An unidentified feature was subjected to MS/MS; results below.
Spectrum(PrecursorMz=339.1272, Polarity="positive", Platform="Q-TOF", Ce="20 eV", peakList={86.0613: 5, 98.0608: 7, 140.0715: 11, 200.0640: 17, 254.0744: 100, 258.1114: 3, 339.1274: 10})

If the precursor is [M+H]+, then M = 339.1272 - 1.0073 = 338.1199 Da.
Formula: C15H16F2N4O3, +2.6 ppm, RDBE 9 (one of 69 candidates at 10 ppm).
Observed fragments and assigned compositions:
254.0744 C11H10F2N3O2+, loss of C4H7NO
200.0640 C8H8F2N3O+, loss of C7H9NO2
98.0608 C5H8NO+, loss of C10H9F2N3O2
86.0613 C4H8NO+, loss of C11H9F2N3O2
Result: 1-(2-{3-[2-(2,2-difluoroethoxy)pyridin-3-yl]-1,2,4-oxadiazol-5-yl}ethyl)pyrrolidin-2-one | C15H16F2N4O3 | c1(CCN2CCCC2=O)nc(-c2cccnc2OCC(F)F)no1
